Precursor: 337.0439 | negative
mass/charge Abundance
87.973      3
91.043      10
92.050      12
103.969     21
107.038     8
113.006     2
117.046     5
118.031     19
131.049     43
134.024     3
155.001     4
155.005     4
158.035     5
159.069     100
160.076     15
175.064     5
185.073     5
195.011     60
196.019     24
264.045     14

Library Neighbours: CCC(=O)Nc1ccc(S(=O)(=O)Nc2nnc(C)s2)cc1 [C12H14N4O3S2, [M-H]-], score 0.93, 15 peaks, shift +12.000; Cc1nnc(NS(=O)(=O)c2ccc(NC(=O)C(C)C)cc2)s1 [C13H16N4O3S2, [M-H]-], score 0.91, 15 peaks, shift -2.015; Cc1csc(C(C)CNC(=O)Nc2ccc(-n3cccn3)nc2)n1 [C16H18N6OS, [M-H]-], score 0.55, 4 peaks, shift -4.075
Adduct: [M-H]-
Formula: C13H14N4O3S2
Smiles: Cc1nnc(NS(=O)(=O)c2ccc(NC(=O)C3CC3)cc2)s1
Name: N-{4-[(5-methyl-1,3,4-thiadiazol-2-yl)sulfamoyl]phenyl}cyclopropanecarboxamide
Instrument: Bruker timsTOF Pro 2
Collision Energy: 60 eV
Ccs: 180.1
